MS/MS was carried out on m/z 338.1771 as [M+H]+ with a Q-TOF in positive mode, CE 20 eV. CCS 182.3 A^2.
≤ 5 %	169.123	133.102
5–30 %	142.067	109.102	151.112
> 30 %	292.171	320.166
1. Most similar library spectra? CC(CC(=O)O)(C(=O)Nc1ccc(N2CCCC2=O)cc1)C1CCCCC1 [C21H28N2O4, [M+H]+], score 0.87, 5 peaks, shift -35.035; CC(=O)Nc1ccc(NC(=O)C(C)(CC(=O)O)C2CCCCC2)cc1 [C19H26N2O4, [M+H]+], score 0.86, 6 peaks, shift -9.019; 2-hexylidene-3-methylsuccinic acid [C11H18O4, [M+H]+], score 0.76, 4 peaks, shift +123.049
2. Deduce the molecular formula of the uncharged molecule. C18H24FNO4
3. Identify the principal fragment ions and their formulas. 320.166 C18H23FNO3+; 292.171 C17H23FNO2+; 169.123 C10H17O2+; 151.112 C10H15O+; 142.067 C7H9FNO+; 109.102 C8H13+
4. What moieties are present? carboxylic acid, amide, methoxy, benzene ring, aryl fluoride
5. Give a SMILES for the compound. COc1cc(F)cc(NC(=O)C(C)(CC(=O)O)C2CCCCC2)c1
